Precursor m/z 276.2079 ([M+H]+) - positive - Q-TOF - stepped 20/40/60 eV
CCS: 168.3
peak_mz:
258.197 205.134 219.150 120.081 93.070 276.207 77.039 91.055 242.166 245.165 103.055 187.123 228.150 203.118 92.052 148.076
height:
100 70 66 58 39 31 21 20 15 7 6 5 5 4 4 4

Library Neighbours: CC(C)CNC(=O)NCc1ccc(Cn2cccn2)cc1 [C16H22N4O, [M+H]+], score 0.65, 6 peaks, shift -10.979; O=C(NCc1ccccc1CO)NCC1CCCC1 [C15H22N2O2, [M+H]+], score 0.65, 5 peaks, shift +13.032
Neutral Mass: 275.1998
Candidate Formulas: C16H25N3O (+3.1 ppm), C15H30ClNO (-3.5 ppm), C13H29N3OS (-9.1 ppm); 6 CHNOPSFCl formulas within 10 ppm
Formula: C16H25N3O
Fragments: 258.197 C16H24N3+; 245.165 C15H21N2O+; 242.166 C15H20N3+; 219.150 C13H19N2O+; 205.134 C12H17N2O+; 120.081 C8H10N+; 93.070 C7H9+; 91.055 C7H7+
Groups: amide, tertiary amine, pyridine, piperazine
Smiles: CC(C)c1cccc(C(=O)N2CC(C)N(C)C(C)C2)n1
